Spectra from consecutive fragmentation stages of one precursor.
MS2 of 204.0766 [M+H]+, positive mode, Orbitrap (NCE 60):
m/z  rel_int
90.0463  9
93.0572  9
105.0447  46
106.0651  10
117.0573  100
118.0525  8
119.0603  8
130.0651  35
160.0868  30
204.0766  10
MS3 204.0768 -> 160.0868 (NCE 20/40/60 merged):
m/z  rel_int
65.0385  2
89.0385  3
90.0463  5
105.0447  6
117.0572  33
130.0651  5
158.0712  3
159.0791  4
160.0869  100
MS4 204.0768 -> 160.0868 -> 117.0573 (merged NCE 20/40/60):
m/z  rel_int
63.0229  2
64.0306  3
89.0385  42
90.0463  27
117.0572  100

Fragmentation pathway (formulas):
C10H10N3O2+ -(CO2)-> C9H10N3+ -(CH3N2)-> C8H7N+
{"formula": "C10H9N3O2", "smiles": "Cn1nc(-c2ccncc2)cc1C(=O)O"}
